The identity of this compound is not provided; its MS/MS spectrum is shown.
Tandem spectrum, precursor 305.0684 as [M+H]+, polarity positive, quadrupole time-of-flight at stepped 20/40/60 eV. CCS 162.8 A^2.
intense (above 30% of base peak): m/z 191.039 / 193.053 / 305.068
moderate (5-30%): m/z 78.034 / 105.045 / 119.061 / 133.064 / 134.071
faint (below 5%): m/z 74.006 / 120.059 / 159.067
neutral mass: 304.0606
precursor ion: C11H12F3N4OS+
fragments: 193.053 C8H9N4S+; 159.067 C8H7N4+; 78.034 C5H4N+
formula: C11H11F3N4OS
rdbe: 7
groups: alcohol; thioether; pyridine; trifluoromethyl
smiles: c1ccncc1-c1nnc(SCC(O)C(F)(F)F)n1C
